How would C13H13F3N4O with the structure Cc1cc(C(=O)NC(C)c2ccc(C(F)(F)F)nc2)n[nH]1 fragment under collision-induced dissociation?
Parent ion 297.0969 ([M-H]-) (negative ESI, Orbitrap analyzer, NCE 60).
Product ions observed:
40.0188 9 C2H2N-
41.9982 8 CNO-
65.0139 18 C3HN2-
68.9952 25 CF3-
81.0452 18 C4H5N2-
146.0216 100 C6H3F3N-
183.0113 69
